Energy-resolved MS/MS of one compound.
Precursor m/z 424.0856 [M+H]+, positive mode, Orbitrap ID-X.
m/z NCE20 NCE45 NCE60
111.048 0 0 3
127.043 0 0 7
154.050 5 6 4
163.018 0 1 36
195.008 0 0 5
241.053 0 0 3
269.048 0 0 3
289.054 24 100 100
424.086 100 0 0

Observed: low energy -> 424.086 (C22H16ClFN3O3+) base peak; high energy -> 289.054 (C15H11ClFN2O+) base peak.
Key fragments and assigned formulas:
289.054 C15H11ClFN2O+
Chemical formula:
C22H15ClFN3O3
Suggested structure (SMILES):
Cc1ccc(C(=O)Nc2ccc(Oc3ccnc4cc(Cl)ccc34)c(F)c2)c(=O)[nH]1
Identity:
N-{4-[(7-chloroquinolin-4-yl)oxy]-3-fluorophenyl}-6-methyl-2-oxo-1,2-dihydropyridine-3-carboxamide
